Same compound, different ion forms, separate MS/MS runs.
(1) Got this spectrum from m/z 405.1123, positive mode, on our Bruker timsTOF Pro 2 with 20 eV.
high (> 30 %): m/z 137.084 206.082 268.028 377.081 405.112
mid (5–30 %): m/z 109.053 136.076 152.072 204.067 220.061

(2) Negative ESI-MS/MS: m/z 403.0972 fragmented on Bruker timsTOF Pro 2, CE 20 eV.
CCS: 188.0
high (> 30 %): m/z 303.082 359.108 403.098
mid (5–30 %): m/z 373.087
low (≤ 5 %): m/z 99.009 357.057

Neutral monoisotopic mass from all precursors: 404.1050 from 405.1123 as [M+H]+; 404.1045 from 403.0972 as [M-H]-.
1. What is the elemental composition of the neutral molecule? C19H20N2O6S
2. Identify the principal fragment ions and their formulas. from the [M+H]+ precursor, 377.081 C17H17N2O6S+, 268.028 C11H10NO5S+, 206.082 C11H12NO3+, 137.084 C8H11NO+, 136.076 C8H10NO+
3. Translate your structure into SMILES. CCOc1cccc(NS(=O)(=O)c2ccc(N3CC(C(=O)O)CC3=O)cc2)c1
